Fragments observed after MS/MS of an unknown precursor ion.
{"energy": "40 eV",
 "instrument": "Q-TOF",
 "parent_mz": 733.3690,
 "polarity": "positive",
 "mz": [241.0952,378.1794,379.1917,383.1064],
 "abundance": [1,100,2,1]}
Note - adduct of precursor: [2M+Na]+. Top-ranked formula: C20H25N3O3. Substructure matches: amide; methoxy; urea; benzene ring. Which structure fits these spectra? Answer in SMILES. COc1cccc(CNC(=O)NCC(=O)Nc2c(C)cc(C)cc2C)c1.
